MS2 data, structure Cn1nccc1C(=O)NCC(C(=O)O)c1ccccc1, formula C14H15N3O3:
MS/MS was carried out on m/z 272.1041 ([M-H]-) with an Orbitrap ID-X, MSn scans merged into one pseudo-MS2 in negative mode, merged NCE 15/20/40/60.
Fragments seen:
peakList <- data.frame(mz = c(41.9983, 54.0348, 81.0458, 124.0511),
  ab = c(100, 22, 9, 82),
  label = c("CNO-", NA, "C4H5N2-", "C5H6N3O-"))
